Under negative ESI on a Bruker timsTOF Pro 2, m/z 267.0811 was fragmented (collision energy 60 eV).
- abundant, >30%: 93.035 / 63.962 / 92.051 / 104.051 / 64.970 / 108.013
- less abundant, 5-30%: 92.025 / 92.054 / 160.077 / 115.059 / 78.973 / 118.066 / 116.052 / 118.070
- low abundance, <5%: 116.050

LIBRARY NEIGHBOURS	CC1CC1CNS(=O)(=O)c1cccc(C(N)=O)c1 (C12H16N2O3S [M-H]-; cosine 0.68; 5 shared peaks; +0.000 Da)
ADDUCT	[M-H]-
FORMULA	C12H16N2O3S
FRAGMENTS	104.051 C7H6N-; 92.051 C6H6N-; 63.962 O2S-
SMILES	CCNS(=O)(=O)c1ccc(C(=O)NC2CC2)cc1
NAME	N-cyclopropyl-4-(ethylsulfamoyl)benzamide
